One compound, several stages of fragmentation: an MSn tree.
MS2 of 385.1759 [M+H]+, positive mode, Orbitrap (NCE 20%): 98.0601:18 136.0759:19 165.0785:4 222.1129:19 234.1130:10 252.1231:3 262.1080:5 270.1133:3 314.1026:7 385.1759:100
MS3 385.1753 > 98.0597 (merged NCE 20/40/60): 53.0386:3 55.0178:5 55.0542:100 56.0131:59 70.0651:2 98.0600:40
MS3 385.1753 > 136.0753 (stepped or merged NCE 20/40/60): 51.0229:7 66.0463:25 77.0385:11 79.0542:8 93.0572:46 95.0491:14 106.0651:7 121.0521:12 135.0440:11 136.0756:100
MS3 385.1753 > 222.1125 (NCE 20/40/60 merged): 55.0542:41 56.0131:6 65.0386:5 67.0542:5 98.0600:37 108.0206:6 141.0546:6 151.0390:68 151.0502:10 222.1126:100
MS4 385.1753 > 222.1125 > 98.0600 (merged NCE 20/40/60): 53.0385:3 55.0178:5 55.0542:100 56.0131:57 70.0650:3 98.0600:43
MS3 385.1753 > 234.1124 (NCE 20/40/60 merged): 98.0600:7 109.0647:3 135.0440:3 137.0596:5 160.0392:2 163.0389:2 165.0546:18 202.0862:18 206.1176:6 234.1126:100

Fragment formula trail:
C21H25N2O5+ -(C16H17NO4)-> C5H8NO+
C21H25N2O5+ -(C13H15NO4)-> C8H10NO+
C21H25N2O5+ -(C9H9NO2)-> C12H16NO3+ -(C7H8O2)-> C5H8NO+
C21H25N2O5+ -(C8H9NO2)-> C13H16NO3+
1. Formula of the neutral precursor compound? C21H24N2O5
2. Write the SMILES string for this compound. COc1cc(C(=O)N2CCCC2)ccc1OCC(=O)Nc1ccc(OC)cc1
